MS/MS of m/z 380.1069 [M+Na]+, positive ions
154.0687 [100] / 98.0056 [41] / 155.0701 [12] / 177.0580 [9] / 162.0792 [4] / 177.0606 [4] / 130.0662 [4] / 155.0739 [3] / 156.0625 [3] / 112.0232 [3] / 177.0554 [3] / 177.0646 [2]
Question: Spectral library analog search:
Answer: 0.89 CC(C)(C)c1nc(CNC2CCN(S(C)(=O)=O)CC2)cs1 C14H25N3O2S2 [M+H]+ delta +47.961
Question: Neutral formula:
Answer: C15H23N3O3S2
Question: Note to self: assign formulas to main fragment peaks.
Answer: 154.0687 C8H12NS+; 98.0056 C4H4NS+
Question: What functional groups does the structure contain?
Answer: sulfone, thiazole
Question: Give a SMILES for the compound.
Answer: CC(C)c1noc(C(C)S(=O)(=O)Cc2csc(C(C)(C)C)n2)n1
Question: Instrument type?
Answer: Bruker timsTOF Pro 2
Question: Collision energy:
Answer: 40 eV
Question: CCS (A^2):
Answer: 183.0
